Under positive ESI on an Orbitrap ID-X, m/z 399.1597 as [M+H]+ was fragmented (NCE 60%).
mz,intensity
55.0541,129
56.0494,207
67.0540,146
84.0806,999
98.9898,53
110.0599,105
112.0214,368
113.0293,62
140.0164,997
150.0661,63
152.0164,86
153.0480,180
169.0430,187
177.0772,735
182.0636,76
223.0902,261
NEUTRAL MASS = 398.1525
PRECURSOR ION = C19H23N6O2S+
FRAGMENTS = 177.0772 C8H9N4O+, 140.0164 C6H6NOS+, 84.0806 C5H10N+
FORMULA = C19H22N6O2S
SMILES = c1c(-c2cnc(OC3CCN(C(=O)Cc4cnc(C)s4)CC3)nc2)cnn1C
